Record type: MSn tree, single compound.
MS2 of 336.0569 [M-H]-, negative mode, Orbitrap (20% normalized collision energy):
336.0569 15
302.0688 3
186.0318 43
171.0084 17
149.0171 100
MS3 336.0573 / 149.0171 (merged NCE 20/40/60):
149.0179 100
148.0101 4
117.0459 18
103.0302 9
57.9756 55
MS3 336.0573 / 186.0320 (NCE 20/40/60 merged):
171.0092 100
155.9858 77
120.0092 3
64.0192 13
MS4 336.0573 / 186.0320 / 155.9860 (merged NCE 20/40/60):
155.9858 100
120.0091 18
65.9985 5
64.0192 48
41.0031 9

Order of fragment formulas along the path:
C15H15ClN3O2S-, minus C7H6N2S gives C8H9ClNO2-, minus C2H6 gives C6H3ClNO2-
What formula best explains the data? C15H16ClN3O2S. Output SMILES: COc1cc(NC(=S)NCc2cccnc2)c(OC)cc1Cl. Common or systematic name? 1-(4-chloro-2,5-dimethoxyphenyl)-3-(pyridin-3-ylmethyl)thiourea.
